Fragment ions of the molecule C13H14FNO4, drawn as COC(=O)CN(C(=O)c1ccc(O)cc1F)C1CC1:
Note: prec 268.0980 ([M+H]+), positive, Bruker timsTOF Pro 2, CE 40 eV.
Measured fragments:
139.0194, 100 | 83.0293, 12 | 111.0238, 7 | 130.0860, 6
